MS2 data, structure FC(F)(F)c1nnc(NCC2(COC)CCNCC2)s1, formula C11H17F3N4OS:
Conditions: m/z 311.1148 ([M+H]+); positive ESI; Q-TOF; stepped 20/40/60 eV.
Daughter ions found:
strong (>30%): 142.123 [C8H16NO+] 279.089 [C10H14F3N4S+] 311.116 [C11H18F3N4OS+]
medium (5-30%): 82.066 [C5H8N+] 108.081 110.097 [C7H12N+] 182.000 [C4H3F3N3S+]
weak (<5%): 77.039 79.055 81.071 [C6H9+] 91.055 [C7H7+] 94.066 95.073 141.048 152.973 [C3F3N2S+] 294.089 [C11H15F3N3OS+]
